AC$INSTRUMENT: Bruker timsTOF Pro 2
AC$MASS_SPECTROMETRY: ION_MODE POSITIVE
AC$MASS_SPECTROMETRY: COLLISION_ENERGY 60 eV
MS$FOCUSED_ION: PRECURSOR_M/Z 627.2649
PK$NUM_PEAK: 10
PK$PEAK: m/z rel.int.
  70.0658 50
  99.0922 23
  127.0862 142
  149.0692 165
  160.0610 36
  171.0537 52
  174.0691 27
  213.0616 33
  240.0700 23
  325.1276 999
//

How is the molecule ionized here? [2M+Na]+. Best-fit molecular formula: C15H18N4O3. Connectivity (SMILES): COc1cccc(-c2noc(CN3CCCC3C(N)=O)n2)c1.
